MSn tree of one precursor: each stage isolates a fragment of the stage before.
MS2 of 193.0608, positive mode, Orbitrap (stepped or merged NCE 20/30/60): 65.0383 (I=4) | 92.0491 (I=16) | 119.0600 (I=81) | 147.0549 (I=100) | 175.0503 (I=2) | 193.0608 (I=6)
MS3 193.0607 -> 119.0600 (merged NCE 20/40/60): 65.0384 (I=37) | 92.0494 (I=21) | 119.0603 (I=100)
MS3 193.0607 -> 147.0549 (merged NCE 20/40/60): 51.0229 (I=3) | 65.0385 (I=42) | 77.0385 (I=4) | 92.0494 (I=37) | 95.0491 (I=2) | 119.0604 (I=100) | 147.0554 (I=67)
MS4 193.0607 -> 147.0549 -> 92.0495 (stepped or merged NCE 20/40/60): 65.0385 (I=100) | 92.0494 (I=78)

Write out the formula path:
C9H9N2O3+ -(C2H2O3)-> C7H7N2+
C9H9N2O3+ -(CH2O2)-> C8H7N2O+ -(C2HNO)-> C6H6N+
ADDUCT	[M+H]+
FORMULA	C9H8N2O3
SMILES	c1ccc2c(c1)[nH]c(=O)n2CC(=O)O
